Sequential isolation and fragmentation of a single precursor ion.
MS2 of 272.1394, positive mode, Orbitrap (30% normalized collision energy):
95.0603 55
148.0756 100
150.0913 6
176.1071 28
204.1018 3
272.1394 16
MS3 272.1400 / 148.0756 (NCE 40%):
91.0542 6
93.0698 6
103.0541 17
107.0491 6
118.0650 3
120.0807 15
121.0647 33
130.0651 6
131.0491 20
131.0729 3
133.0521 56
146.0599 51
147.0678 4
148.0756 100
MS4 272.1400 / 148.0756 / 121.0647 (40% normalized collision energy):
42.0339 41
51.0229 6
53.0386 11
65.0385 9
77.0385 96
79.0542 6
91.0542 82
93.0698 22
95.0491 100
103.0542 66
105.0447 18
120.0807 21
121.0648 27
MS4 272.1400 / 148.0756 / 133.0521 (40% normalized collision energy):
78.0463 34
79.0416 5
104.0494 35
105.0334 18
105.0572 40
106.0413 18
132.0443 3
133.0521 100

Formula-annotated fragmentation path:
C15H18N3O2+, minus C6H8N2O gives C9H10NO+, minus CHN gives C8H9O+
C15H18N3O2+, minus C6H8N2O gives C9H10NO+, minus CH3 gives C8H7NO+
{"adduct": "[M+H]+", "formula": "C15H17N3O2", "smiles": "CC(C(=O)N1CCc2ccc(O)cc2C1)n1cccn1"}
